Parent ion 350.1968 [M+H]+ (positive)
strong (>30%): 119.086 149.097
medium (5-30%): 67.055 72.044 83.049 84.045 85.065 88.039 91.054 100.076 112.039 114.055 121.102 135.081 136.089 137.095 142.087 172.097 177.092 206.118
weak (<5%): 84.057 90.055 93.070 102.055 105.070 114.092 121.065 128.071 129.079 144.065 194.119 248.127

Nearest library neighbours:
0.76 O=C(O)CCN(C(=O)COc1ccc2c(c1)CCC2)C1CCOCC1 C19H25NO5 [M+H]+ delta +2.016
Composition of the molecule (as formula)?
C19H27NO5
Fragment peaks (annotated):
206.118 C12H16NO2+; 149.097 C10H13O+; 119.086 C9H11+; 114.055 C5H8NO2+; 112.039 C5H6NO2+
Give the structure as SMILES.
c1(C)cc(C)c(OCC(=O)N(CCC(=O)O)C2CCOCC2)c(C)c1
Which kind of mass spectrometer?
Bruker timsTOF Pro 2
CE:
40 eV
CCS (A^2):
187.4
